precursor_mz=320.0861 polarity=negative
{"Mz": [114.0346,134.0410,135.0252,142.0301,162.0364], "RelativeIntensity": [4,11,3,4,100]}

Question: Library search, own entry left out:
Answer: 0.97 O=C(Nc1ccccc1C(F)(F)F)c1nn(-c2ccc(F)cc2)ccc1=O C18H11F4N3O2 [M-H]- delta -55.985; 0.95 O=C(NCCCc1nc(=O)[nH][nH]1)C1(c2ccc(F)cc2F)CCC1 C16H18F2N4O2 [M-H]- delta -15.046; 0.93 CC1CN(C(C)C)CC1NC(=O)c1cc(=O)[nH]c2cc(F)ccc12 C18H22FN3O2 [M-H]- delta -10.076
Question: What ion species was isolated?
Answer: [M-H]-
Question: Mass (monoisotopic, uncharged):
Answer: 321.0925
Question: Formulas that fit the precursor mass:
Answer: C15H13F2N3O3 (+2.7 ppm), C9H15F4N3O5 (-4.4 ppm), C17H20ClNOS (-6.3 ppm); 63 CHNOPSFCl formulas within 10 ppm
Question: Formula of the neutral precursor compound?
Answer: C15H13F2N3O3
Question: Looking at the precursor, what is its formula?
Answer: C15H12F2N3O3-
Question: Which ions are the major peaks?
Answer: 162.0364 C9H5FNO-
Question: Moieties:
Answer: carboxylic acid, amide, benzene ring, pyrazole, aryl fluoride
Question: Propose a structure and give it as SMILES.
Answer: O=C(O)c1cc(NC(=O)C2(c3c(F)cccc3F)CCC2)n[nH]1
Question: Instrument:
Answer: Bruker timsTOF Pro 2
Question: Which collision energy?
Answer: 60 eV
Question: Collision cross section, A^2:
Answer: 258.4
